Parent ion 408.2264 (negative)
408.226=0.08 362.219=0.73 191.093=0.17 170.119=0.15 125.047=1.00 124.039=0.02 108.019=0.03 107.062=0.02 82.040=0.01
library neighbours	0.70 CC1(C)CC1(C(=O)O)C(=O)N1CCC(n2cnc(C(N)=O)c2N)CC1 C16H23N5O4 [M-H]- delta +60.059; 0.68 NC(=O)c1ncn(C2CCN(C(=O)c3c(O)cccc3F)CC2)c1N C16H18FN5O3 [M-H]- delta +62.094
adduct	[M+HCOO]-
neutral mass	363.2270
formula	C18H29N5O3
fragments	362.219 C18H28N5O3-; 191.093 C9H11N4O-; 170.119 C9H16NO2-; 125.047 C4H5N4O-; 108.019 C4H2N3O-
smiles	CCCC1CC(C(=O)N2CCC(n3cnc(C(N)=O)c3N)CC2)CCO1
instrument	Bruker timsTOF Pro 2
collision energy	stepped 20/40/60 eV
ccs	219.6
